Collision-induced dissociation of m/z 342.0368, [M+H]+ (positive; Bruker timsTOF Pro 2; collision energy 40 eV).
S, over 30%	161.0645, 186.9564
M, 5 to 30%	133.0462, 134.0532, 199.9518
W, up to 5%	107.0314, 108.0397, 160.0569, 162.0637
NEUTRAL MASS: 341.0288
PRECURSOR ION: C12H14BrFN5O+
FRAGMENTS: 186.9564 C7H5BrF+
FORMULA: C12H13BrFN5O
RDBE: 8
GROUPS: urea, benzene ring, aryl fluoride, aryl bromide
SMILES: CNC(=O)NCc1cn(Cc2ccc(F)cc2Br)nn1
NAME: 1-({1-[(2-bromo-4-fluorophenyl)methyl]-1H-1,2,3-triazol-4-yl}methyl)-3-methylurea
